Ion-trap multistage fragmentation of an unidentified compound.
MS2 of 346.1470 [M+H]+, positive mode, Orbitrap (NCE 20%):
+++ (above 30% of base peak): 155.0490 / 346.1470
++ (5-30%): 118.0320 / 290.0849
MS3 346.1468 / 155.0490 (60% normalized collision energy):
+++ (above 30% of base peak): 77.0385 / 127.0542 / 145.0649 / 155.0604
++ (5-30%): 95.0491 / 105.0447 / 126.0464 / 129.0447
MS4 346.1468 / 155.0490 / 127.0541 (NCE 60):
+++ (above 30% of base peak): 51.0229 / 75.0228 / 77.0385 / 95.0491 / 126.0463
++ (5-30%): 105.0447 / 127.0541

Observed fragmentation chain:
C19H24NO3S+, minus C8H17NO2S gives C11H7O+, minus CO gives C10H7+
formula: C19H23NO3S
smiles: CC(C)(C)S(=O)(=O)C1CCN(C(=O)c2ccc3ccccc3c2)C1
